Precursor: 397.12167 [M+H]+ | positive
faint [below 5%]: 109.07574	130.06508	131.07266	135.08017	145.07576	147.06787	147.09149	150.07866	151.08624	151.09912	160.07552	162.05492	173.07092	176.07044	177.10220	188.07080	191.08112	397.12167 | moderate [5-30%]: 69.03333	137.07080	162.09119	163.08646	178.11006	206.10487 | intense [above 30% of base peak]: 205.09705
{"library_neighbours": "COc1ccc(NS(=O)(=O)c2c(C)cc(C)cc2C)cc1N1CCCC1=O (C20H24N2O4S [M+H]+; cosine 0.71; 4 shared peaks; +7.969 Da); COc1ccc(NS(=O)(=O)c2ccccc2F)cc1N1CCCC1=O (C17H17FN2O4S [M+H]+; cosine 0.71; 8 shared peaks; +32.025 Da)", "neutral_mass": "396.1144", "formula": "C21H20N2O4S", "precursor_ion": "C21H21N2O4S+", "groups": "lactam, methoxy, aniline nitrogen, sulfonamide, benzene ring", "smiles": "COc1cc(NS(=O)(=O)c2ccc3ccccc3c2)ccc1N1CCCC1=O", "instrument": "Orbitrap ID-X", "collision_energy": "NCE 45"}
